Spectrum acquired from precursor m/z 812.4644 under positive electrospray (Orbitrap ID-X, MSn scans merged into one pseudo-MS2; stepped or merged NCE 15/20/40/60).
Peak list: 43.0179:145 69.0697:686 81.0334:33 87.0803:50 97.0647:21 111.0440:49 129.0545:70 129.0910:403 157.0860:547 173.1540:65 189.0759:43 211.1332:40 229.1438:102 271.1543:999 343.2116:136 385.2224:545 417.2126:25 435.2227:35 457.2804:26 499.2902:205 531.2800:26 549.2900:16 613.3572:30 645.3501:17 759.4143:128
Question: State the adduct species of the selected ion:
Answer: [M+NH4]+
Question: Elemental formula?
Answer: C38H66O17
Question: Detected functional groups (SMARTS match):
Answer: ester; alcohol
Question: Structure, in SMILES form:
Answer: O=C(OC(C(=O)OCC(O)C(O)C(O)C(O)CO)C(C)CC)C(OC(=O)C(OC(=O)C(OC(=O)C(OC(C)=O)C(C)CC)C(C)CC)C(C)CC)C(C)CC
